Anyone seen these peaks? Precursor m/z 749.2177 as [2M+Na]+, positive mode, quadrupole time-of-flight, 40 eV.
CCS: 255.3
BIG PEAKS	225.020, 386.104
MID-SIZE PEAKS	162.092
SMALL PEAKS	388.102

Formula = C18H21NO5S
Smiles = COc1ccc(OC)c(S(=O)(=O)N2CC(C)Oc3cc(C)ccc32)c1
